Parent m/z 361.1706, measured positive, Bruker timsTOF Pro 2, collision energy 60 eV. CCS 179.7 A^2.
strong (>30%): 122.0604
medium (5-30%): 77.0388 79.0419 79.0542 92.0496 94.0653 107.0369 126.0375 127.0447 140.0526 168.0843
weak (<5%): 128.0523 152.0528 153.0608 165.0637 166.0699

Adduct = [M+H]+
Formula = C18H24N4O2S
Smiles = CCc1csc(C2CCCN(C(=O)NCc3cccc(OC)n3)C2)n1
